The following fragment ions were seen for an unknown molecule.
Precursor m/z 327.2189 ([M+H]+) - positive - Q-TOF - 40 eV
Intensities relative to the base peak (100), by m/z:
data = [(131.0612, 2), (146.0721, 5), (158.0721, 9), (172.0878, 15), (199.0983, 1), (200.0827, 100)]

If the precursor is [M+H]+, then M = 327.2189 - 1.0073 = 326.2116 Da.
A 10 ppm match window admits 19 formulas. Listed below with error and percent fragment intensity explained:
C16H27FN4O2 -0.6 ppm, 99%
C17H31N2O2P -2.1 ppm, 98%
C18H31ClN2O -2.7 ppm, 98%
C19H26N4O +2.9 ppm, 100%
Parsimony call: C19H26N4O (+2.9 ppm, RDBE 9) beats C16H27FN4O2, which covers the fragments equally but needs more heteroatom kinds.
Explaining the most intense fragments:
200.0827 C11H10N3O+, loss of C8H17N
172.0878 C10H10N3+, loss of C9H17NO
158.0721 C9H8N3+, loss of C10H19NO
146.0721 C8H8N3+, loss of C11H19NO
The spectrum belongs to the C19H26N4O compound CCC1CCCCCN1C(=O)CCc1nncn1-c1ccccc1.
